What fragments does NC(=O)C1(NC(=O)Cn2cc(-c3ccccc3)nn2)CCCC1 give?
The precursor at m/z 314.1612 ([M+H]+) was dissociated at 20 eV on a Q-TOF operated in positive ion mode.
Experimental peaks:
Ion m/z   I(rel)    Annotation
84.0808   31        C5H10N+
125.0837  13
213.1388  26
241.1338  100
269.1400  80        C15H17N4O+
297.1342  18        C16H17N4O2+
CCS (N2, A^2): 178.4
